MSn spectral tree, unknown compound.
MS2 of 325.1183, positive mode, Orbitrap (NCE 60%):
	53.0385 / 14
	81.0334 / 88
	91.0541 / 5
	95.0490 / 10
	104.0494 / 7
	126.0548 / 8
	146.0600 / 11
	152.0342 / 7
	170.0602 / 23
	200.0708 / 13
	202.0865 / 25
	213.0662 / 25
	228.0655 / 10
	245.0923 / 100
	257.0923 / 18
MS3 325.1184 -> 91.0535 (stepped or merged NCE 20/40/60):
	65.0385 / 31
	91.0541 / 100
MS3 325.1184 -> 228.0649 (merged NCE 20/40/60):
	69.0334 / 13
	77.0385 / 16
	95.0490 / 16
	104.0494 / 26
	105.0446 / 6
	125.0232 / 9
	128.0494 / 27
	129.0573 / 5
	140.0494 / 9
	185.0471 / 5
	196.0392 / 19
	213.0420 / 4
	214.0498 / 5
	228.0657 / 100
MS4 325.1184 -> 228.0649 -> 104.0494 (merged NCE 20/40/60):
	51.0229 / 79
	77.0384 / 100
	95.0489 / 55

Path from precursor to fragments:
C18H17N2O4+ -(C5H7NO)-> C13H10NO3+
adduct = [M+H]+
formula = C18H16N2O4
smiles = n1(-c2ccccc2)cc(C(=O)NCc2ccco2)c(OC)cc1=O
